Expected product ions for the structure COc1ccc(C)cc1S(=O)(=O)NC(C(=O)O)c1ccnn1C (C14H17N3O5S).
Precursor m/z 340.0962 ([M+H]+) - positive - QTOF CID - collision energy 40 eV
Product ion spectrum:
{"ms2": [[96.056, 100, "C4H6N3+"], [111.080, 21], [110.072, 14, "C5H8N3+"], [83.061, 8, "C4H7N2+"], [95.061, 4, "C5H7N2+"], [139.051, 3, "C6H7N2O2+"], [69.045, 2, "C3H5N2+"]]}
CCS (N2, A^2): 177.2
